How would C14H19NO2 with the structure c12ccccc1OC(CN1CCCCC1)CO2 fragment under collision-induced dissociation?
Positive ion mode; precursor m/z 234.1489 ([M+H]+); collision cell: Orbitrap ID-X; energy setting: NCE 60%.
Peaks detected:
70.0649 4 C4H8N+
84.0806 100 C5H10N+
91.0541 4 C7H7+
98.0963 31 C6H12N+
110.0963 11 C7H12N+
121.0283 6 C7H5O2+
124.1120 9 C8H14N+
126.1276 43 C8H16N+
